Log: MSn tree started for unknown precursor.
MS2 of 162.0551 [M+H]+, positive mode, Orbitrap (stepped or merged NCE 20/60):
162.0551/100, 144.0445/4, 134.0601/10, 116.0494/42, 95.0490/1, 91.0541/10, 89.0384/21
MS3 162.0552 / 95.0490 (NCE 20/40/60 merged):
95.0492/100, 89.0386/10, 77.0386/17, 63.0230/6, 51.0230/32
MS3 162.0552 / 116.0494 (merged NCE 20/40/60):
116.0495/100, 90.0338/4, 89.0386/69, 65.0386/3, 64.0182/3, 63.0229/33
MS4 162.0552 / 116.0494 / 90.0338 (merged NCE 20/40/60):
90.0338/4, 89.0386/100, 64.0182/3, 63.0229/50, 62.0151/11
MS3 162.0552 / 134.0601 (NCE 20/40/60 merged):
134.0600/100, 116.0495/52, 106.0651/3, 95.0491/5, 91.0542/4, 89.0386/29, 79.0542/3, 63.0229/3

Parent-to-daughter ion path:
C9H8NO2+, minus CH2O2 gives C8H6N+, minus C2H2 gives C6H4N+
C9H8NO2+, minus CO gives C8H8NO+
1. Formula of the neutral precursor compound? C9H7NO2
2. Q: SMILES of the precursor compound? O=c1[nH]ccc2c(O)cccc12
3. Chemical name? 1,5-isoquinolinediol
